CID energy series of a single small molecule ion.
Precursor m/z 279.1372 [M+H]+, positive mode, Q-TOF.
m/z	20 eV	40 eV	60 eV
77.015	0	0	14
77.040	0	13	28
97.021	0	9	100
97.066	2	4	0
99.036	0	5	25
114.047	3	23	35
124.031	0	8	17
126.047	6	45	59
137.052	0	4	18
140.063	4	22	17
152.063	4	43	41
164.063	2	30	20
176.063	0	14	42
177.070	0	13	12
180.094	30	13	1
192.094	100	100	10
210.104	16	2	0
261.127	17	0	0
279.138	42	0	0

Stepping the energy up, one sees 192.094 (C10H11FN3+) lose its lead to 97.021 (C4H2FN2+).
Question: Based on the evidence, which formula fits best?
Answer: C12H15FN6O
Question: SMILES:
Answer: OC1(Cn2ccnn2)CCCN(c2ncc(F)cn2)C1
